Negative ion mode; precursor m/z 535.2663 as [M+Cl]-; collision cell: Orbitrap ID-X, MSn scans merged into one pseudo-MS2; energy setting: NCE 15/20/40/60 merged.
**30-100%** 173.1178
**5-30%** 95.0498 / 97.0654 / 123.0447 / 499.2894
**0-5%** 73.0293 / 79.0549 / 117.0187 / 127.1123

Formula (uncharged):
C26H44O9
Assign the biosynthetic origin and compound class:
Polyketides / Linear polyketides / Open-chain polyketides
Top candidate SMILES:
CC(=CC(=O)OCCCCCCCCC(=O)O)CC1OCC(CC2OC2C(C)C(C)O)C(O)C1O
So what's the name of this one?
Mupirocin
Give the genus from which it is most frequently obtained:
Pseudomonas
